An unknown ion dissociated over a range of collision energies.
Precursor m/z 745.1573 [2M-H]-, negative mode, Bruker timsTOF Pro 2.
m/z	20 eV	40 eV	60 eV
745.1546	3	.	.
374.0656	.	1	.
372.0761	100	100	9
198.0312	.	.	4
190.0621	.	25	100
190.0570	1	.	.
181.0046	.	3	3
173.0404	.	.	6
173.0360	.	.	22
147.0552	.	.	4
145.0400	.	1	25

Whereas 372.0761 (C18H15ClN3O4-) is the most intense fragment under gentle conditions, 190.0621 (C9H8N3O2-) prevails under harsh ones.
fragments	372.0761 C18H15ClN3O4-; 190.0621 C9H8N3O2-; 173.0360 C9H5N2O2-; 145.0400 C8H5N2O-
formula	C18H16ClN3O4
name	3-(3-chlorophenyl)-3-[2-(2-oxo-2,3-dihydro-1H-1,3-benzodiazol-1-yl)acetamido]propanoic acid
smiles	O=C(O)CC(NC(=O)Cn1c(=O)[nH]c2ccccc21)c1cccc(Cl)c1
